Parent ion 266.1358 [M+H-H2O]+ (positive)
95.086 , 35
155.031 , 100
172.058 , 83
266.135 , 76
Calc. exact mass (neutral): 283.1384. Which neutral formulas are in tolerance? C15H19F2NO2 (+2.5 ppm), C15H22FNOS (-5.4 ppm), C11H26NO3PS (+7.0 ppm), C12H23F2NO2S (-9.4 ppm); 17 CHNOPSFCl formulas within 10 ppm. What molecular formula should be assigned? C15H19F2NO2. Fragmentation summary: 172.058 C8H8F2NO+; 155.031 C8H5F2O+; 95.086 C7H11+. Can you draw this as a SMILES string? Cc1cc(C(=O)NC2CCCC2(C)CO)c(F)cc1F. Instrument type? Bruker timsTOF Pro 2. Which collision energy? 20 eV. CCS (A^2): 157.5.
